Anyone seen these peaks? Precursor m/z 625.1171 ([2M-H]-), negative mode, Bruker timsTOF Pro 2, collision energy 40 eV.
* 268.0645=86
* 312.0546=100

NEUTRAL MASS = 313.0620
FORMULA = C13H15NO6S
GROUPS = carboxylic acid; sulfonamide; benzene ring; pyrrolidine
SMILES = N1(S(=O)(=O)c2ccc3c(c2)OCCO3)CCC(C(=O)O)C1
